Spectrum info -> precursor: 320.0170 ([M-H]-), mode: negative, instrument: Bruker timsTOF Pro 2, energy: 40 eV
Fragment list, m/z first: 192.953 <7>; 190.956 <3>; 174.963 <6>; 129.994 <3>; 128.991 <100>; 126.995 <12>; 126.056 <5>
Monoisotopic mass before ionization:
321.0238
Identify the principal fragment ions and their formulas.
192.953 C6H3ClFO2S-; 174.963 C6H4ClO2S-; 128.991 C6H3ClF-; 126.056 C6H8NO2-
Going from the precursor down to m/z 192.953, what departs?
C6H9NO2
State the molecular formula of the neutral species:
C12H13ClFNO4S
Annotation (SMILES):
O=C(O)CN(CC1CC1)S(=O)(=O)c1cccc(Cl)c1F
